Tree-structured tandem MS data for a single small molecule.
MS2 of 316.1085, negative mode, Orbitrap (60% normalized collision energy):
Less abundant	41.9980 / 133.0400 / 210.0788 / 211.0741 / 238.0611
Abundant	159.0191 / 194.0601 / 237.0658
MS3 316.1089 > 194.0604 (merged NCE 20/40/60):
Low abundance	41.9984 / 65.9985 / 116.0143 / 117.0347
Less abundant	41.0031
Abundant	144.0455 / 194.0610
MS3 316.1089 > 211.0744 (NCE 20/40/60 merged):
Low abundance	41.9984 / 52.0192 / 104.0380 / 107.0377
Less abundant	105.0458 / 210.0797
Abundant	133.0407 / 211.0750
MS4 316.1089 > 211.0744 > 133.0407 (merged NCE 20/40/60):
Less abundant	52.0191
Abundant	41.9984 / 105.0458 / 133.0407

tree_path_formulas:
C19H14N3O2- -(C6H6N2O)-> C13H8NO-
C19H14N3O2- -(C7H5O)-> C12H9N3O- -(C5H4N)-> C7H5N2O-
{"adduct": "[M-H]-", "formula": "C19H15N3O2", "smiles": "O=C(Nc1ccc(NC(=O)c2cccnc2)cc1)c1ccccc1"}
